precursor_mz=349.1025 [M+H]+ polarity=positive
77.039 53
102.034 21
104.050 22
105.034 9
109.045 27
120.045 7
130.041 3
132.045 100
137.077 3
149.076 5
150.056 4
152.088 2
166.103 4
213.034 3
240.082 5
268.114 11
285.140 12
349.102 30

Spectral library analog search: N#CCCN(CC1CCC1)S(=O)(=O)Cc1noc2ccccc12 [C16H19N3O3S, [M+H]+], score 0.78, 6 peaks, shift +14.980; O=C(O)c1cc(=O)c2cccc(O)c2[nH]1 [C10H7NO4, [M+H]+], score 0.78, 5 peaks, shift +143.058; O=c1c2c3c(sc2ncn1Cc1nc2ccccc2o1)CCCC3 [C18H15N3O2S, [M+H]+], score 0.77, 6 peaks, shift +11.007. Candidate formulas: C17H17FN2O3S (+2.4 ppm), C13H26Cl2O4S (+6.7 ppm), C14H13FN6O4 (-8.6 ppm), C22H17FOS (-9.2 ppm); 107 CHNOPSFCl formulas within 10 ppm. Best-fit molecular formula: C17H17FN2O3S. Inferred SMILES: O=S(=O)(Cc1noc2ccccc12)NCCCc1cccc(F)c1. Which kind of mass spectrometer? Bruker timsTOF Pro 2. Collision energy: stepped 20/40/60 eV. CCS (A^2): 173.6.
